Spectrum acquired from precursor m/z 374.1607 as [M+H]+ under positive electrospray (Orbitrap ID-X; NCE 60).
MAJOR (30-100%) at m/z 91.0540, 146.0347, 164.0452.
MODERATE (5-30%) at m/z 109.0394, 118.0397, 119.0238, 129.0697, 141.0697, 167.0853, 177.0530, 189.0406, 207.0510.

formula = C21H19N5O2
smiles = NC(=O)c1cnn2c(C(=O)N3C4C=C(c5ccccc5)CC3CC4)ccnc12
